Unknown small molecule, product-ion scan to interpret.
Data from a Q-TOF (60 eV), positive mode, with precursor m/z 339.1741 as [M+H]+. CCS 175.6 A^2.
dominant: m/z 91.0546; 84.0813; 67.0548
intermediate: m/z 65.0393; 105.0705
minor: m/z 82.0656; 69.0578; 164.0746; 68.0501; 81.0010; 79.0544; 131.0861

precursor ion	C17H27N2O3S+
formula	C17H26N2O3S
rdbe	6
groups	urea; benzene ring
smiles	CC(NC(=O)NCC1(S(C)(=O)=O)CCC1)C(C)c1ccccc1
